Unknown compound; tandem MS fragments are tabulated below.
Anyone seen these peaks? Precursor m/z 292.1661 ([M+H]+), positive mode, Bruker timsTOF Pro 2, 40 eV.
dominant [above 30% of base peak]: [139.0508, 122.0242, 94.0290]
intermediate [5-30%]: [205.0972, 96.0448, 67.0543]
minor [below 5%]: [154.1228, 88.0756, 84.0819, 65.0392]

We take [M+H]+, so the intact neutral weighs 292.1661 - 1.0073 = 291.1588 Da.
Got 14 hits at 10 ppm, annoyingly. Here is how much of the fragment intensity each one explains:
C8H21N9OS -0.5 ppm, 63%
C15H21N3O3 +1.8 ppm, 100%
C10H22ClN7O +4.8 ppm, 85%
C9H22N7O2P +5.4 ppm, 63%
Fragment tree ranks C15H21N3O3 first (+1.8 ppm, RDBE 7).
Candidate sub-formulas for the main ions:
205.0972 C11H13N2O2+, loss of C4H9NO
154.1228 C9H16NO+, loss of C6H6N2O2
139.0508 C6H7N2O2+, loss of C9H15NO
122.0242 C6H4NO2+, loss of C9H18N2O
96.0448 C5H6NO+, loss of C10H16N2O2
94.0290 C5H4NO+, loss of C10H18N2O2
67.0543 C5H7+, loss of C10H15N3O3
Fragment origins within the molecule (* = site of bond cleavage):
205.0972 *C1CCCC1NC(=O)c1cncc(O)c1
154.1228 *C1CCCC1N1CCC(O)C1
139.0508 *NC(=O)c1cncc(O)c1
122.0242 *C(=O)c1cncc(O)c1
Taken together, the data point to O=C(NC1CCCC1N1CCC(O)C1)c1cncc(O)c1 (C15H21N3O3).
